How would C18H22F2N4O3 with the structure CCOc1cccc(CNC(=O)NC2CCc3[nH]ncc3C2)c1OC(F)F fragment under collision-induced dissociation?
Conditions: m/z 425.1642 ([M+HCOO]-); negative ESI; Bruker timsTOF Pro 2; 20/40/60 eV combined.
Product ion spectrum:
intense (> 30 %): 329.161 [C17H21N4O3-]; 379.159 [C18H21F2N4O3-] | moderate (5–30 %): 137.049; 138.055; 166.087 [C9H12NO2-]; 359.149 [C18H20FN4O3-]; 425.159 | faint (≤ 5 %): 199.030
Ion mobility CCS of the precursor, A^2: 198.8
